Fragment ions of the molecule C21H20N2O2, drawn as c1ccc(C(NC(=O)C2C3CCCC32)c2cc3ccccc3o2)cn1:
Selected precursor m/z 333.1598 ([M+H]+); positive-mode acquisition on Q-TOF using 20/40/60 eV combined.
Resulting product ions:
30-100%	208.077 [C14H10NO+] 333.162 [C21H21N2O2+]
5-30%	81.071 [C6H9+] 109.065 [C7H9O+] 180.081 [C13H10N+] 225.103 [C14H13N2O+]
0-5%	79.055 [C6H7+] 152.062
